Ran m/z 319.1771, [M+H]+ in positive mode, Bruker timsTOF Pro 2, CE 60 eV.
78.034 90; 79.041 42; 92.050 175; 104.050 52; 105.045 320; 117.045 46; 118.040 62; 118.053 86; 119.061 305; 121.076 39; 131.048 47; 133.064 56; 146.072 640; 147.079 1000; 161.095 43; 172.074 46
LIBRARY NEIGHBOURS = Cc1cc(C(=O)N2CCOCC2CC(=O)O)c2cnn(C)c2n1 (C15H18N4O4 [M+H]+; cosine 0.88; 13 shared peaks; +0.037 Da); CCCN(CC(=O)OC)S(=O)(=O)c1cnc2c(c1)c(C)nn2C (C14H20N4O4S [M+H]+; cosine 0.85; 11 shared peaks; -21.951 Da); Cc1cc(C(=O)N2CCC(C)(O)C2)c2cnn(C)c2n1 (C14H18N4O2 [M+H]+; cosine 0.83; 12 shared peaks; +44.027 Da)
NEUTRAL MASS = 318.1692
FORMULA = C16H22N4O3
FRAGMENTS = 146.072 C8H8N3+; 117.045 C7H5N2+; 92.050 C6H6N+; 78.034 C5H4N+
SMILES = COCC1CC(OC)CN1C(=O)c1cc(C)nc2c1cnn2C
